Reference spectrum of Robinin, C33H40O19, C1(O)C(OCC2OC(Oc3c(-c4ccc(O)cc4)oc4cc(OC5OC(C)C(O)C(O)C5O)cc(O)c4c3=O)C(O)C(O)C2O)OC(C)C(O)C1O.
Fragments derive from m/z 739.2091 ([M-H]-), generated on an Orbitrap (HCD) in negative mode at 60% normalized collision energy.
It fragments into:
           Ion m/z relative abundance
          151.0029              0.032
          227.0343              0.116
          229.0502              0.034
          255.0292              0.393
          256.0365              0.047
          257.0447              0.043
          283.0241              1.000
          284.0318              0.694
          285.0399              0.406
